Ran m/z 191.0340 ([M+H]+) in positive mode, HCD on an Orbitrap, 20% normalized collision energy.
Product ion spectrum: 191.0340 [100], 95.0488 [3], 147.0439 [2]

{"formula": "C10H6O4", "class": "Organoheterocyclic compounds > Benzopyrans > 1-benzopyrans", "smiles": "O=C(O)c1cc(=O)c2ccccc2o1", "name": "chromocarb"}
